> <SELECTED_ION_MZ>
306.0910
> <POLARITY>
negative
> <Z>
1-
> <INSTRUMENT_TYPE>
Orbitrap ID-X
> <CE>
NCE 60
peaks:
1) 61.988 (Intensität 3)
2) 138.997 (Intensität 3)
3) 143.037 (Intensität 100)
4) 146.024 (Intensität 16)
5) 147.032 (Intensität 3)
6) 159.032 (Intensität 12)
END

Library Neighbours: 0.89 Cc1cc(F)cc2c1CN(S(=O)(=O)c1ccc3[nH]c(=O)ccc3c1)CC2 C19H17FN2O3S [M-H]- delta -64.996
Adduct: [M-H]-
Formula: C14H17N3O3S
Precursor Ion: C14H16N3O3S-
Class: Isoquinolines and derivatives / Isoquinolones and derivatives
Name: Hydroxyfasudil
Smiles: O=c1[nH]ccc2c(S(=O)(=O)N3CCCNCC3)cccc12
